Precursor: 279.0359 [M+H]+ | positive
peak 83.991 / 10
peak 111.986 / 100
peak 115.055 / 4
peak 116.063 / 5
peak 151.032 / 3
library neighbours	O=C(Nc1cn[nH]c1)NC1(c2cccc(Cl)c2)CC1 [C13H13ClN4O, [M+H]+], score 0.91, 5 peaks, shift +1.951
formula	C13H11ClN2OS
fragments	116.063 C9H8+, 115.055 C9H7+, 111.986 C4H2NOS+, 83.991 C3H2NS+
smiles	O=C(c1cscn1)N1CCc2ccc(Cl)cc2C1
instrument	Bruker timsTOF Pro 2
collision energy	40 eV
ccs	159.1
